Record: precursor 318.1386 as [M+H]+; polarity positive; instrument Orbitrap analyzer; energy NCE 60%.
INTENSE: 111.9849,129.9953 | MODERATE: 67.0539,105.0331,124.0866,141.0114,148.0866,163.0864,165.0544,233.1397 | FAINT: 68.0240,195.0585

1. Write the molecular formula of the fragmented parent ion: C15H20N5OS+
2. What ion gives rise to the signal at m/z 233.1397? C12H17N4O+
3. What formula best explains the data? C15H19N5OS
4. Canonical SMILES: Cc1cnc(N(C)C2CCCN(C(=O)c3cscn3)C2)nc1
